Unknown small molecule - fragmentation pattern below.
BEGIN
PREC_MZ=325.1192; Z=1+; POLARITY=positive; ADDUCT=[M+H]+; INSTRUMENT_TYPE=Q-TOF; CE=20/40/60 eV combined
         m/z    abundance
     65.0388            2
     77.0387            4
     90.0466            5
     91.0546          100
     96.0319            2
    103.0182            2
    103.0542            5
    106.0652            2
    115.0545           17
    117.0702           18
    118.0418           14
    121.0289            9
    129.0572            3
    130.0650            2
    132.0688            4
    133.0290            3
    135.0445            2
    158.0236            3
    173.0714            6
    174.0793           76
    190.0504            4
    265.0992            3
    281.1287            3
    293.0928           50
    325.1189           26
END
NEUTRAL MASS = 324.1110
PRECURSOR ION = C18H17N2O4+
FRAGMENTS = 293.0928 C17H13N2O3+, 174.0793 C10H10N2O+, 91.0546 C7H7+
NEUTRAL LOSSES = CH4O (methanol) to 293.0928
DIAGNOSTIC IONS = 91.0546 = benzyl/tropylium, 77.0387 = phenyl
FORMULA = C18H16N2O4
RDBE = 12
GROUPS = ester; methoxy; benzene ring
SMILES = COC(=O)c1ccc(OCc2nnc(Cc3ccccc3)o2)cc1
NAME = methyl 4-[(5-benzyl-1,3,4-oxadiazol-2-yl)methoxy]benzoate
